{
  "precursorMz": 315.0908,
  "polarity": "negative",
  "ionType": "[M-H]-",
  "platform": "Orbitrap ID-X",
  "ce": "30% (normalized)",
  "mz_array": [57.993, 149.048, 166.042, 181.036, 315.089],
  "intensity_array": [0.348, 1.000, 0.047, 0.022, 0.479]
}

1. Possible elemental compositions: C14H20O6S (+0.1 ppm), C17H17ClN2O2 (+0.7 ppm), C12H14F2N4O4 (-0.7 ppm), C15H21FO2S2 (+4.4 ppm); 28 CHNOPSFCl formulas within 5 ppm
2. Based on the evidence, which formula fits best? C17H17ClN2O2
3. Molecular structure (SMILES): c1cc(C(=O)NO)ccc1CN1CCCc2cc(Cl)ccc21
